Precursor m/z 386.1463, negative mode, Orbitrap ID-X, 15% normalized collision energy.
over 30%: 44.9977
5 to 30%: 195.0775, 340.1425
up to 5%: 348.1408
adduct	[M+HCOO]-
candidate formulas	C15H21F2N5S (-1.4 ppm), C17H19N5O3 (-2.0 ppm), C17H22ClF2N3 (+3.1 ppm), C14H28FNO3S2 (-4.0 ppm), C11H24ClN5O5 (+4.4 ppm); 24 CHNOPSFCl formulas within 5 ppm
formula	C17H19N5O3
fragments	340.1425 C17H18N5O3-, 195.0775 C9H11N2O3-
neutral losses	CH2O2 (formic acid from the adduct) to 340.1425
smiles	c1ccc2nnc(CCNC(=O)Cn3cc(OC)c(=O)cc3C)n2c1
